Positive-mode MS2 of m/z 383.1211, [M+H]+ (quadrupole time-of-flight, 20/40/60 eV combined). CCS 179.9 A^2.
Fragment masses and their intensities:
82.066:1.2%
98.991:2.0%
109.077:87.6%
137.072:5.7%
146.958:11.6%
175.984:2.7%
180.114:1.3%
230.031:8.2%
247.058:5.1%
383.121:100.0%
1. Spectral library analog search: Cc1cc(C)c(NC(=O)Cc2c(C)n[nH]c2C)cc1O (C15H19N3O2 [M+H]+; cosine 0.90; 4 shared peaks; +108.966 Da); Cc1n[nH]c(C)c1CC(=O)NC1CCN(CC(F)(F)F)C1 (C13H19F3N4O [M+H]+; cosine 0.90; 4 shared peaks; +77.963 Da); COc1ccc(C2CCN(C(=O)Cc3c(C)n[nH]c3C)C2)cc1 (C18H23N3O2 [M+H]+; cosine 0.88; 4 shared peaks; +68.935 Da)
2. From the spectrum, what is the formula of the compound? C16H22N4O3S2
3. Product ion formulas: 230.031 C9H12NO2S2+; 146.958 C4H3O2S2+; 109.077 C6H9N2+
4. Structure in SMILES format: Cc1nn(C)cc1CC(=O)NC1CCCN(S(=O)(=O)c2cccs2)C1
